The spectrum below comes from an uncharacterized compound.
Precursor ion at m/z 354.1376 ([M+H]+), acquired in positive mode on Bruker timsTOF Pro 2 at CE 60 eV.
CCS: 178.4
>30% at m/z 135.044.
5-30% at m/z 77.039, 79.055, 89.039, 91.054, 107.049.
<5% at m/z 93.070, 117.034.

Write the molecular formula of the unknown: C17H23NO5S
Please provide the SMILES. O=C(O)c1cccc(CS(=O)(=O)NCC2CCC3(CCCC3)O2)c1
Exam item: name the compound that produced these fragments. 3-{[({1-oxaspiro[4.4]nonan-2-yl}methyl)sulfamoyl]methyl}benzoic acid
